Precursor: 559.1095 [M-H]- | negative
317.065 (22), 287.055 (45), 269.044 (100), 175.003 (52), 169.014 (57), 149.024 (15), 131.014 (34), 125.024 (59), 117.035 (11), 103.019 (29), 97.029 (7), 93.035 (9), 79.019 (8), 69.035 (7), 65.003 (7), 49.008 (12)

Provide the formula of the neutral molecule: C26H24O14
Main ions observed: 269.044 C15H9O5-, 169.014 C7H5O5-, 125.024 C6H5O3-
Chemotaxonomic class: Organic oxygen compounds > Organooxygen compounds > Carbohydrates and carbohydrate conjugates
Structure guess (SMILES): O=C(OC1C(c2c(O)cc(O)c(C(=O)c3ccc(O)cc3)c2O)OC(CO)C(O)C1O)c1cc(O)c(O)c(O)c1
MS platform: Orbitrap ID-X, MSn scans merged into one pseudo-MS2
Energy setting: NCE 20/30/40/60 merged
